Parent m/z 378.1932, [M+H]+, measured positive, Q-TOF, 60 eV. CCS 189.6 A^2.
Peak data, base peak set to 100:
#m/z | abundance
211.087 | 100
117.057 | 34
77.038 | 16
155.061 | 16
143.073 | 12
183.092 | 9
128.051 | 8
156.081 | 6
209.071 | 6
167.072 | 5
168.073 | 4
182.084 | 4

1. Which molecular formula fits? C21H23N5O2
2. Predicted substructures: amide, benzene ring, piperidine, pyrazole
3. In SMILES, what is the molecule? c1cccc(-n2nc(C(=O)N3CCCC(c4nc(C)no4)C3)c3c2CCC3)c1
